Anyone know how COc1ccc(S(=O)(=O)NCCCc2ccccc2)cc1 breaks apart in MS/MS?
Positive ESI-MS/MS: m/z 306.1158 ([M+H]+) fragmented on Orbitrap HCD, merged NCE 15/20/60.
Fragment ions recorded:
strong (>30%): 95.0487 171.0111
medium (5-30%): 77.0382 79.0538 91.0539 92.0253 123.0437 125.0593 134.0963 306.1152
weak (<5%): 53.0383 55.0540 81.0332 119.0854 173.0819 289.0906
